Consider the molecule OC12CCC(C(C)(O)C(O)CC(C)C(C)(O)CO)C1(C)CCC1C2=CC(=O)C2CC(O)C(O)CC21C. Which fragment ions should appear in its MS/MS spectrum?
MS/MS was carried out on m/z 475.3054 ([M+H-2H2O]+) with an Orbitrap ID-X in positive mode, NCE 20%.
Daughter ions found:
mz:229.144, abundance:303, id:C12H21O4+; mz:301.180, abundance:366, id:C19H25O3+; mz:371.223, abundance:337, id:C23H31O4+; mz:399.255, abundance:236, id:C25H35O4+; mz:457.295, abundance:1000, id:C28H41O5+; mz:475.306, abundance:487, id:C28H43O6+
